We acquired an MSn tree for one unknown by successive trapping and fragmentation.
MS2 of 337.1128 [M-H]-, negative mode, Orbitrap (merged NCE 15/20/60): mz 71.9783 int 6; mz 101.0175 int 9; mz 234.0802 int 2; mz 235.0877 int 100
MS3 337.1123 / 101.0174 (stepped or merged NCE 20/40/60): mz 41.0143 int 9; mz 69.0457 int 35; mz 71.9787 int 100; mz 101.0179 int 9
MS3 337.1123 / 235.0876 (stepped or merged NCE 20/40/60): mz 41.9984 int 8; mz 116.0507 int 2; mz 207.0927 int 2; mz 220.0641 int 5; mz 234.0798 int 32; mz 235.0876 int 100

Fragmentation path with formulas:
C18H17N4OS-, minus C15H12N2O gives C3H5N2S-
C18H17N4OS-, minus C3H6N2S gives C15H11N2O-
Question: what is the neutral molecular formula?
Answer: C18H18N4OS
Question: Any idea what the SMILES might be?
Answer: CCNC(=S)Nn1c(-c2ccc(C)cc2)nc2ccccc2c1=O
Question: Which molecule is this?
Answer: N-ethyl-N'-(2-(4-methylphenyl)-4-oxo-3(4H)-quinazolinyl)thiourea
